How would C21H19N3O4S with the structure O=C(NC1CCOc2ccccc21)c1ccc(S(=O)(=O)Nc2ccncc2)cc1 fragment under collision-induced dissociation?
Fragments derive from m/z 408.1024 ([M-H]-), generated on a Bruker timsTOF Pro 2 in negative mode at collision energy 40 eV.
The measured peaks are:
92.0373 3
93.0352 6 C6H5O-
93.0465 7 C5H5N2-
118.0302 8 C7H4NO-
120.0458 82 C7H6NO-
168.0697 10
169.0780 35
212.0835 13
222.0558 5 C14H8NO2-
223.0646 18 C14H9NO2-
232.0323 12
258.0351 3
269.0165 13
273.1037 13
276.0469 12
316.1110 18
344.1423 39
380.0727 90 C19H14N3O4S-
408.1036 100 C21H18N3O4S-
CCS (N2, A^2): 206.4
